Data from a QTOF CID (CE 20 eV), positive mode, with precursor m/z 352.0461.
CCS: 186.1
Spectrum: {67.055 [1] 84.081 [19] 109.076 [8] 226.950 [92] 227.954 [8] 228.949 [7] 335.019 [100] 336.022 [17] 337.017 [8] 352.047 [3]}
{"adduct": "[M+H]+", "formula": "C15H15BrFN3O", "smiles": "NC1(c2noc(C=Cc3cc(Br)ccc3F)n2)CCCC1"}
